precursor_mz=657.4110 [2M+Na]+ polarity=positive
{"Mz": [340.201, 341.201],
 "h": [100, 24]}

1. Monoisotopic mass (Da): 317.2103
2. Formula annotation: C18H27N3O2
3. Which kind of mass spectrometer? Bruker timsTOF Pro 2
4. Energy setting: 20 eV
5. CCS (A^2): 252.1
